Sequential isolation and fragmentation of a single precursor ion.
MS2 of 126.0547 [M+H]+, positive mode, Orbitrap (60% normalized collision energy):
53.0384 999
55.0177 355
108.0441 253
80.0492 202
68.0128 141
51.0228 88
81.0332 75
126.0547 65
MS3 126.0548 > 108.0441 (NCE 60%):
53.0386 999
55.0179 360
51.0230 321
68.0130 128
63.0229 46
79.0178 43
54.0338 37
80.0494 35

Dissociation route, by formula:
C6H8NO2+ -(H2O)-> C6H6NO+
Formula: C6H7NO2
Class: Organoheterocyclic compounds > Pyridines and derivatives > Hydroxypyridines
Smiles: OCc1ccc(O)cn1
Name: 6-(hydroxymethyl)pyridin-3-ol
Reported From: Codonopsis pilosula
